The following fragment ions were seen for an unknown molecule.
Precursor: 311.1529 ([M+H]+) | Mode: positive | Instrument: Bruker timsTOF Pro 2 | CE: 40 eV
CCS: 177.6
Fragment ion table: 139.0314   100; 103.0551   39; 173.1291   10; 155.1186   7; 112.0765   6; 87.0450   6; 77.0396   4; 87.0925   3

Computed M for [M+H]+: 311.1529 - 1.0073 = 310.1456
Of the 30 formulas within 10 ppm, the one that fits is C16H23ClN2O2 (+2.6 ppm, RDBE 6).
With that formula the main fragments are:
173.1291 C8H17N2O2+, loss of C8H7Cl
155.1186 C8H15N2O+, loss of C8H9ClO
139.0314 C8H8Cl+, loss of C8H16N2O2
112.0765 C6H10NO+, loss of C10H14ClNO
103.0551 C8H7+, loss of C8H17ClN2O2
87.0450 C4H7O2+, loss of C12H17ClN2
77.0396 C6H5+, loss of C10H19ClN2O2; phenyl
Final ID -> CC(c1ccc(Cl)cc1)N1CCN(CCCC(=O)O)CC1 | C16H23ClN2O2
